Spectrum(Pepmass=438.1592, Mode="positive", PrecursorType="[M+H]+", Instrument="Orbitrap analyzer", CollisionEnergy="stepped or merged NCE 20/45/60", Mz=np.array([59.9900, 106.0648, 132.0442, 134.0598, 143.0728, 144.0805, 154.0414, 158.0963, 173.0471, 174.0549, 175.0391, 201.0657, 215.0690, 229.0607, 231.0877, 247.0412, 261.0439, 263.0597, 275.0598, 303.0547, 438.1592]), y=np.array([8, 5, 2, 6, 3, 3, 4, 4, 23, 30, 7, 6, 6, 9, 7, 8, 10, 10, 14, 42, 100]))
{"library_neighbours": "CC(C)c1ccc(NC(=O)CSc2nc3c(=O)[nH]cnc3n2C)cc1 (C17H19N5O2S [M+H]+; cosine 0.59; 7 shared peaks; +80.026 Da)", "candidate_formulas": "C12H27ClF2N7O4P (+0.1 ppm), C22H23N5O3S (-0.5 ppm), C24H24ClN3O3 (+3.0 ppm), C27H20FN3O2 (-4.6 ppm); 99 CHNOPSFCl formulas within 5 ppm", "formula": "C22H23N5O3S", "fragments": "303.0547 C13H11N4O3S+; 275.0598 C12H11N4O2S+; 263.0597 C11H11N4O2S+; 261.0439 C11H9N4O2S+; 231.0877 C11H11N4O2+; 134.0598 C8H8NO+; 106.0648 C7H8N+; 59.9900 CH2NS+", "smiles": "c1ccc(C(C)C)c(NC(=O)CSc2nnc(-c3cc4cccc(OC)c4o3)n2N)c1"}
